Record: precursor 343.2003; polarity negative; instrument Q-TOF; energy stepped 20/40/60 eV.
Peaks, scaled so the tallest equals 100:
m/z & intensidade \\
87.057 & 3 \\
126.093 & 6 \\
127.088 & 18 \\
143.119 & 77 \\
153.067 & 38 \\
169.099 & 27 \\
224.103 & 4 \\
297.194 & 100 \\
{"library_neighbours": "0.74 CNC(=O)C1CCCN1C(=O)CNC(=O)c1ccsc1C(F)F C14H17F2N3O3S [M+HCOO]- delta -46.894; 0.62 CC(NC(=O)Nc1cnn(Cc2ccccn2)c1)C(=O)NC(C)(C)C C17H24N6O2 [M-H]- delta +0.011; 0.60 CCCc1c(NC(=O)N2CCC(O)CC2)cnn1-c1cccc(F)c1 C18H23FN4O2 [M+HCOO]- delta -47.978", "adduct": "[M+HCOO]-", "candidate_formulas": "C14H26N4O3 (+5.4 ppm), C9H24F2N8O (-6.8 ppm), C19H26N2O (-8.1 ppm), C9H27ClN8O (+8.3 ppm), C8H27N8O2P (+8.8 ppm); 10 CHNOPSFCl formulas within 10 ppm", "formula": "C14H26N4O3", "precursor_ion": "C15H27N4O5-", "fragments": "297.194 C14H25N4O3-, 224.103 C10H14N3O3-, 169.099 C8H13N2O2-, 153.067 C7H9N2O2-, 143.119 C7H15N2O-, 127.088 C6H11N2O-, 126.093 C7H12NO-", "smiles": "CCC(C)NC(=O)C(C)NC(=O)NCCNC(=O)C1CC1"}
